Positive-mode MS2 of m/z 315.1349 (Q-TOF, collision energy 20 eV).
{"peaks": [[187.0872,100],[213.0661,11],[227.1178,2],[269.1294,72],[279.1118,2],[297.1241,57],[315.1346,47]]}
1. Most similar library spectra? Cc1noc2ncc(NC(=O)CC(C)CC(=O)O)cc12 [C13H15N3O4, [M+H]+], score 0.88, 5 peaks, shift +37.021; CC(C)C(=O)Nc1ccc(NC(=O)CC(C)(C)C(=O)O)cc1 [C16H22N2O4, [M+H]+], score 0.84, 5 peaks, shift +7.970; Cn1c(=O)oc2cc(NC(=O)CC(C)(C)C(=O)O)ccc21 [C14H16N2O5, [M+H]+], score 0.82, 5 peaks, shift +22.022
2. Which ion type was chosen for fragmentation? [M+H]+
3. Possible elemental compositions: C12H21F3N2O2S (+0.1 ppm), C17H18N2O4 (+3.1 ppm), C12H24FO6P (-5.8 ppm), C12H27ClN2OS2 (+7.3 ppm), C22H18O2 (-9.7 ppm); 48 CHNOPSFCl formulas within 10 ppm
4. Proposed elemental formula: C17H18N2O4
5. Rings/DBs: 10
6. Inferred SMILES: CC(C)(CC(=O)Nc1cccc(Oc2ccccn2)c1)C(=O)O
